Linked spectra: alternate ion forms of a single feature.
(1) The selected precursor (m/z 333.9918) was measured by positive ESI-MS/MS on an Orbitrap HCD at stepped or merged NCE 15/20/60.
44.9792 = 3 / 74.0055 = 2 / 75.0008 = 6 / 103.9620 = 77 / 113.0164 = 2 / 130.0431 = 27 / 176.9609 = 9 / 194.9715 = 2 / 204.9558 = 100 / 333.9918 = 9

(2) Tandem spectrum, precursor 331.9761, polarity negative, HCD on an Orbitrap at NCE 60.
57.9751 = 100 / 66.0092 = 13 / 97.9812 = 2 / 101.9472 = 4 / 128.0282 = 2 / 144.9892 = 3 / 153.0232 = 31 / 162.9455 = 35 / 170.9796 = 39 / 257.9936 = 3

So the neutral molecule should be 332.9845 from 333.9918 as [M+H]+, 332.9834 from 331.9761 as [M-H]-.
1. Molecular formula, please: C9H11N5OS4
2. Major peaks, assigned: from the [M-H]- precursor, 162.9455 C3H3N2S3-, 101.9472 C2NS2-, 57.9751 CNS-
3. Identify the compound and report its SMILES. CCc1nnc(NC(=O)CSc2nc(SC)ns2)s1
